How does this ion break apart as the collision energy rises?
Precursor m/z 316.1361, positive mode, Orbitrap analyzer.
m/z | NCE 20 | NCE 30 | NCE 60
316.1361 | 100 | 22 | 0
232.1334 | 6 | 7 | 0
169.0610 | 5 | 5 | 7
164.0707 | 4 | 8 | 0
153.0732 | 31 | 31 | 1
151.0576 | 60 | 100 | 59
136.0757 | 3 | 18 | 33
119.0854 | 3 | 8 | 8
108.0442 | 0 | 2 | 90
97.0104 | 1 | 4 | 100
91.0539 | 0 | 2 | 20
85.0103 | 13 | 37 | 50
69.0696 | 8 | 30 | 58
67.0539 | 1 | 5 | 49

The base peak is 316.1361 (C18H22NO2S+) when the collision energy is low and 97.0104 (C5H5S+) when it is high.
Adduct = [M+H]+
Fragments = 153.0732 C9H13S+, 151.0576 C9H11S+, 136.0757 C8H10NO+, 108.0442 C6H6NO+, 97.0104 C5H5S+, 91.0539 C7H7+, 85.0103 C4H5S+, 69.0696 C5H9+
Formula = C18H21NO2S
Smiles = CCOc1ccc(NC(=O)C2(c3cccs3)CCCC2)cc1
